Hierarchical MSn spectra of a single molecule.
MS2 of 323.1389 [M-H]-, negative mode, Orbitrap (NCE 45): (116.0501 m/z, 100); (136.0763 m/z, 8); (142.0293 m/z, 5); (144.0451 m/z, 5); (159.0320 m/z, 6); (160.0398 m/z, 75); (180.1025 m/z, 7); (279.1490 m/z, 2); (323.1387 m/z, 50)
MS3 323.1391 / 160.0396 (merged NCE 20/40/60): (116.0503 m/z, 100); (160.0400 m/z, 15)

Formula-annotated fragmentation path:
C19H19N2O3-, minus C10H13NO gives C9H6NO2-
1. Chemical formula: C19H20N2O3
2. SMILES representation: C(=O)(OC1CC2CC3CC(C1)N2CC3=O)c1c[nH]c2ccccc12
3. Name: dolasetron
